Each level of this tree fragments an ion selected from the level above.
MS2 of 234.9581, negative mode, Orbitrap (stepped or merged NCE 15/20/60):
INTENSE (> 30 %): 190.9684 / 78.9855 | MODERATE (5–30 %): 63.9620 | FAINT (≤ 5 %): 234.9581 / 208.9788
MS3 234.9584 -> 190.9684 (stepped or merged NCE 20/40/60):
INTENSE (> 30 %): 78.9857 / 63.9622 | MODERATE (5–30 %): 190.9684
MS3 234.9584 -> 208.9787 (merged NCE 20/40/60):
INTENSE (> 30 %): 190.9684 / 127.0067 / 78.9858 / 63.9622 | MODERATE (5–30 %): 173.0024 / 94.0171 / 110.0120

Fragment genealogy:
C6H4ClN2O4S- -(CO2)-> C5H4ClN2O2S-
Question: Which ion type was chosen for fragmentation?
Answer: [M-H]-
Question: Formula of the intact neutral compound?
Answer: C6H5ClN2O4S
Question: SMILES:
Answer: n1cc(Cl)c(C(=O)O)nc1S(C)(=O)=O
